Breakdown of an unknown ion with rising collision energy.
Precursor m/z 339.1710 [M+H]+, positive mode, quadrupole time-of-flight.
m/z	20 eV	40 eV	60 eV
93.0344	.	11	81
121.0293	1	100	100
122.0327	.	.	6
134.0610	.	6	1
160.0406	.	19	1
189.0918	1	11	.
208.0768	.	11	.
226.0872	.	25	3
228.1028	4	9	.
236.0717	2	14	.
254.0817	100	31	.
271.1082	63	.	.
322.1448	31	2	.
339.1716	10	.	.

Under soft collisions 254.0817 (C15H12NO3+) leads; under hard collisions 121.0293 (C7H5O2+) leads.
FRAGMENTS: 322.1448 C20H20NO3+, 271.1082 C15H15N2O3+, 254.0817 C15H12NO3+, 236.0717 C15H10NO2+, 226.0872 C14H12NO2+, 208.0768 C14H10NO+, 189.0918 C12H13O2+, 160.0406 C9H6NO2+
FORMULA: C20H22N2O3
SMILES: Cc1c(NC(=O)c2cccc(OC3CCCC3)c2)cccc1C(N)=O
NAME: 3-[3-(cyclopentyloxy)benzamido]-2-methylbenzamide
